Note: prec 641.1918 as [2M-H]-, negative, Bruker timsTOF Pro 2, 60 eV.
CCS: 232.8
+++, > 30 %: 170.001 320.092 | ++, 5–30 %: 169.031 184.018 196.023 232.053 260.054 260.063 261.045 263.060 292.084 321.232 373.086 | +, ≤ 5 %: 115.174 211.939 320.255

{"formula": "C14H16ClN5O2", "fragments": "320.092 C14H15ClN5O2-; 232.053 C13H11ClNO-; 184.018 C8H7ClNO2-", "smiles": "COc1ccc(Cl)cc1C(=O)N1CCCC(c2nnn[nH]2)C1"}
